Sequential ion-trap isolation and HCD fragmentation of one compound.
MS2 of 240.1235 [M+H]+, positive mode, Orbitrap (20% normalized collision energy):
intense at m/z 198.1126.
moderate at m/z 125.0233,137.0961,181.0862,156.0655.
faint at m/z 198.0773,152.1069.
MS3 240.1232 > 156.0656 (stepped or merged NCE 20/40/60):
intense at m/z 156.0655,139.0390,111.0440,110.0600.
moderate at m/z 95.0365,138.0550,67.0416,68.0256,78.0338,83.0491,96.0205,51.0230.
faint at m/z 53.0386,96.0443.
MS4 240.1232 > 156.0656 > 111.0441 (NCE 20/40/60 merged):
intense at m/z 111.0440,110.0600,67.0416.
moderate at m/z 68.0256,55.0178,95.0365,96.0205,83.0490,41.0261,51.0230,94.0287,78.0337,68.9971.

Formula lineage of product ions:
C12H18NO4+ -(C5H8O)-> C7H10NO3+ -(CH3NO)-> C6H7O2+
formula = C12H17NO4
class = Organoheterocyclic compounds > Pyrans > Pyranones and derivatives
np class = Polyketides > Cyclic polyketides > 2-pyrone derivatives
smiles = COc1cc(C(NC(C)=O)C(C)C)oc(=O)c1
name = Campyrone C
reported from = Aspergillus niger
